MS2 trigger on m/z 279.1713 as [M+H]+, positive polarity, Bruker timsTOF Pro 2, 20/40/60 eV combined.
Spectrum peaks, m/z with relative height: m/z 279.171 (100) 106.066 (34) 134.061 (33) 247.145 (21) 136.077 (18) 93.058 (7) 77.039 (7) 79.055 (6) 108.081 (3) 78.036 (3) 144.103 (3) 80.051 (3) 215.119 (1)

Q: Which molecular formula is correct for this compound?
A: C15H22N2O3
Q: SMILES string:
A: CCc1cncc(C(=O)N2CC(OC)CC2COC)c1
